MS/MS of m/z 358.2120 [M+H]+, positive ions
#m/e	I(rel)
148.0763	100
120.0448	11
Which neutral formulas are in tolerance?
C14H28N7O2P (+1.4 ppm), C20H27N3O3 (-1.5 ppm), C15H27F4N3O2 (+2.2 ppm), C14H33Cl2N5O (-4.2 ppm); 20 CHNOPSFCl formulas within 5 ppm
Identify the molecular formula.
C20H27N3O3
Key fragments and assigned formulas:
148.0763 C9H10NO+; 120.0448 C7H6NO+
Structure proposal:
C1COc2ccccc2N1CC(=O)N1CCC(C(=O)N2CCCC2)CC1
Which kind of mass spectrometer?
Orbitrap ID-X
Collision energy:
NCE 60
